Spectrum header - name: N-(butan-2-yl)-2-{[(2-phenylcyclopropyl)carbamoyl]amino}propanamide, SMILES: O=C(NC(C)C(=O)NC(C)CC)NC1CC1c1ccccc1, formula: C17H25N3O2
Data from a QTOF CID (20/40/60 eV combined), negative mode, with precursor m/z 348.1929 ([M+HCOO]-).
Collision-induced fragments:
169.098:999[C8H13N2O2-] 143.119:338[C7H15N2O-] 302.187:156[C17H24N3O2-]
Collision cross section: 189.7
